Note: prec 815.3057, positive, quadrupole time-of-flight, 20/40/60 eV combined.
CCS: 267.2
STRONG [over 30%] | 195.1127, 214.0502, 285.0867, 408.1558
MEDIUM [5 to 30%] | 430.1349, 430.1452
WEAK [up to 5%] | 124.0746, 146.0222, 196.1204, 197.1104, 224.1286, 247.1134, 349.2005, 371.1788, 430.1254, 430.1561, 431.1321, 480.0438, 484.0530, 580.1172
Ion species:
[2M+H]+
Determine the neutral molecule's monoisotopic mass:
407.1481
What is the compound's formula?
C22H21N3O5
Q: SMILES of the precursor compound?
CC(NC(=O)c1ccccc1NC(=O)c1ccco1)C(=O)Nc1ccc(OC)cc1
Identity:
N-[2-({1-[(4-methoxyphenyl)carbamoyl]ethyl}carbamoyl)phenyl]furan-2-carboxamide
